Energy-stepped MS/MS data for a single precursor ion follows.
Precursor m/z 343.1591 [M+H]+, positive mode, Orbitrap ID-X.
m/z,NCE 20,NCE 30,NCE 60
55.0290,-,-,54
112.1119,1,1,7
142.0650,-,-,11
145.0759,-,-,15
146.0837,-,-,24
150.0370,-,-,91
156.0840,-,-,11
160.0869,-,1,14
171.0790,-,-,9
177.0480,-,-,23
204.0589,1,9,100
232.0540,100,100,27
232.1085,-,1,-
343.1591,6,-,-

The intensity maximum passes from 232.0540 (C11H10N3OS+) at low energy to 204.0589 (C10H10N3S+) at high energy.
Neutral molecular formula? C18H22N4OS. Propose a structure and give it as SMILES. Cc1ccc(-n2cnnc2SCC(=O)N2CCC(C3CC3)C2)cc1.
